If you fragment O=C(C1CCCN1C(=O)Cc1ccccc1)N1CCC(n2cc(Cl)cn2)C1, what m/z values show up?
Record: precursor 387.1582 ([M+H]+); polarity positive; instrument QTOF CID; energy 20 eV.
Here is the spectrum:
# m/z;Relative
70.066;5
188.107;100
216.103;86
269.117;3
387.159;7
CCS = 182.9
